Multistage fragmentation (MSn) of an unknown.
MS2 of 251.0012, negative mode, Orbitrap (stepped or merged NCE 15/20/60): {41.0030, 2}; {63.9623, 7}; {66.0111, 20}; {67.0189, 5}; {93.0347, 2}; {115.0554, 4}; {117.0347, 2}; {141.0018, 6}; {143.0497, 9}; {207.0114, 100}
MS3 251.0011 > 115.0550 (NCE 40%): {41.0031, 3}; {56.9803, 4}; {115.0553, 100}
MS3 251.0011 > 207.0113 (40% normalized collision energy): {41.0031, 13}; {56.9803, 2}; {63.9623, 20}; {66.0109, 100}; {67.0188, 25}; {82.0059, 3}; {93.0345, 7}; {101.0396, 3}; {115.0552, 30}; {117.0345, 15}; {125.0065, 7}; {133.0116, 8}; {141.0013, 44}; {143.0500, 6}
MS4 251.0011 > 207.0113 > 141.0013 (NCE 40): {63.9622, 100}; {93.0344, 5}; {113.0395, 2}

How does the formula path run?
C11H7O5S- -(CO2)-> C10H7O3S- -(C4H2O)-> C6H5O2S-
- Ion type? [M-H]-
- Suggest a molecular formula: C11H8O5S
- Elucidated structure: O=C(O)c1ccoc1S(=O)(=O)c1ccccc1
